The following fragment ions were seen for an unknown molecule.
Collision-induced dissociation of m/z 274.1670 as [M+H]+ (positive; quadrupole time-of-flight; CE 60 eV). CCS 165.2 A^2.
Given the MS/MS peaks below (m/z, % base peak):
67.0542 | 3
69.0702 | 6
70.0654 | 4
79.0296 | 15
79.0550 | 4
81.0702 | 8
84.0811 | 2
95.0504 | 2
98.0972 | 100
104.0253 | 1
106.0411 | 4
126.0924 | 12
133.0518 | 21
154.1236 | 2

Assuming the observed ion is [M+H]+, M is 274.1670 - 1.0073 = 273.1597 Da.
10 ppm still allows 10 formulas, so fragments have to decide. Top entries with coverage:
C11H20FN5O2 -1.4 ppm, 100%
C14H19N5O +2.8 ppm, 100%
C12H24N3O2P -3.3 ppm, 100%
C13H24ClN3O -3.9 ppm, 92%
C11H23N5OS -9.5 ppm, 86%
Parsimony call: C14H19N5O (+2.8 ppm, RDBE 8) beats C11H20FN5O2, which covers the fragments equally but needs more heteroatom kinds.
Interpreting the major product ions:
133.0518 C6H5N4+, loss of C8H15NO
126.0924 C7H12NO+, loss of C7H8N4
106.0411 C5H4N3+, loss of C9H16N2O
98.0972 C6H12N+, loss of C8H8N4O
81.0702 C6H9+, loss of C8H11N5O
79.0550 C6H7+, loss of C8H13N5O
79.0296 C4H3N2+, loss of C10H17N3O
70.0654 C4H8N+, loss of C10H12N4O
69.0702 C5H9+, loss of C9H11N5O
For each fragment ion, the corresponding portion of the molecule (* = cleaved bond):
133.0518 *CNc1nccnc1C#N
126.0924 *CN1CCCCCC1=O
106.0411 *c1nccnc1C#N
79.0296 *c1nccnc1*
Assigned: 3-{[3-(2-oxoazepan-1-yl)propyl]amino}pyrazine-2-carbonitrile / C14H19N5O / C1(=O)CCCCCN1CCCNc1nccnc1C#N
